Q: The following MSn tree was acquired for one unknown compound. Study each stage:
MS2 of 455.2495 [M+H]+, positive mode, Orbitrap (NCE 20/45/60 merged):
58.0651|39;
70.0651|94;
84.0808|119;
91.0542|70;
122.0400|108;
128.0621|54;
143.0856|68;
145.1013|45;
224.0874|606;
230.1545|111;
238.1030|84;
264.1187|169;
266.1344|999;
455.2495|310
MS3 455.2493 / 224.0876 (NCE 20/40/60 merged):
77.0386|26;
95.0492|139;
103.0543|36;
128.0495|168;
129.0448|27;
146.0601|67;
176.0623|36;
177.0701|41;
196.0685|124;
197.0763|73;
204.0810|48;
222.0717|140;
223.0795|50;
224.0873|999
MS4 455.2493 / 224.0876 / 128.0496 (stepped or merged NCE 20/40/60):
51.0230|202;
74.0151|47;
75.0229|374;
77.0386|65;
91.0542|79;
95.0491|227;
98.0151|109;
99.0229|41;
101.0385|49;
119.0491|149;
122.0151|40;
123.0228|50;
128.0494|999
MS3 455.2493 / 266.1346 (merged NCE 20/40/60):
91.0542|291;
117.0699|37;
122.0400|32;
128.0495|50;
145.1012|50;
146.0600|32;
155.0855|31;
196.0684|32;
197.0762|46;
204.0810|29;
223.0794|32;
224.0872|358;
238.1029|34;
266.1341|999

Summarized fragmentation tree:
C30H32FN2O+, minus C15H21NO gives C15H11FN+, minus C6H5F gives C9H6N+
C30H32FN2O+, minus C12H15NO gives C18H17FN+
formula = C30H31FN2O
class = Organoheterocyclic compounds > Pyrroles > Substituted pyrroles
smiles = c1cccc2c(CCCCN3CCC4(CC3)OCc3ccccc34)cn(-c3ccc(F)cc3)c12
name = Siramesine
